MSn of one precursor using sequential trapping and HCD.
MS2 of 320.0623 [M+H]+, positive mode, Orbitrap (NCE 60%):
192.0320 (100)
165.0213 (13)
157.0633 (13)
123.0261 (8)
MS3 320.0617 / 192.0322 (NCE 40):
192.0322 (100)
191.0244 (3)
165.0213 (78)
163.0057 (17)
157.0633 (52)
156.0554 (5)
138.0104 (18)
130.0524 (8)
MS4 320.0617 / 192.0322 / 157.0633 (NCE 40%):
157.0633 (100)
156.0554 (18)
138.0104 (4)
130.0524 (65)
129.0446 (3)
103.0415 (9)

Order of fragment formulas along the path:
C15H15ClN3OS+, minus C6H8OS gives C9H7ClN3+, minus Cl gives C9H7N3+
Composition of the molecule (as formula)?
C15H14ClN3OS
Annotated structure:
OC(CCNc1ncnc2ccc(Cl)cc12)c1ccsc1
